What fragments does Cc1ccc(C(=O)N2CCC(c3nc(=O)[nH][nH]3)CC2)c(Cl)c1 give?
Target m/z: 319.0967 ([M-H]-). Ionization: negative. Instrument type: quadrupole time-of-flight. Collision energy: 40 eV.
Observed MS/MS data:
+++ (over 30%): m/z 150.067, 319.098, 138.067
++ (5 to 30%): m/z 193.073, 167.094
+ (up to 5%): m/z 168.022, 124.052, 165.077, 123.043, 158.060, 165.068
CCS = 183.1
